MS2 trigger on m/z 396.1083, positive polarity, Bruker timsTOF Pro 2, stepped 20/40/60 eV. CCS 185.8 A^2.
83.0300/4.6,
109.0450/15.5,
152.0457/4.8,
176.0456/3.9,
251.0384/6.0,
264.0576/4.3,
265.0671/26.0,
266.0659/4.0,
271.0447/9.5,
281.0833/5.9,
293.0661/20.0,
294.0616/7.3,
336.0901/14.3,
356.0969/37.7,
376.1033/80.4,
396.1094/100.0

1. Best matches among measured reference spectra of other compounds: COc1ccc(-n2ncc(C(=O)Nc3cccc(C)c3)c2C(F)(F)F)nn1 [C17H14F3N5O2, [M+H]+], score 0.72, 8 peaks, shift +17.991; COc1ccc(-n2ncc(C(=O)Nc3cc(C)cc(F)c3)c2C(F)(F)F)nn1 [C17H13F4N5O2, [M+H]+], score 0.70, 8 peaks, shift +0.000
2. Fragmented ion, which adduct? [M+H]+
3. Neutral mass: 395.1005
4. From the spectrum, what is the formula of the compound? C17H13F4N5O2
5. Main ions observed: 376.1033 C17H13F3N5O2+, 356.0969 C17H12F2N5O2+, 336.0901 C17H11FN5O2+, 281.0833 C15H10FN4O+, 271.0447 C10H6F3N4O2+, 251.0384 C10H5F2N4O2+, 109.0450 C7H6F+
6. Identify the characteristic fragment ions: 109.0450 = fluorobenzyl
7. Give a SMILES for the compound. COc1ccc(-n2ncc(C(=O)Nc3cccc(F)c3C)c2C(F)(F)F)nn1
8. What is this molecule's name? N-(3-fluoro-2-methylphenyl)-1-(6-methoxypyridazin-3-yl)-5-(trifluoromethyl)-1H-pyrazole-4-carboxamide
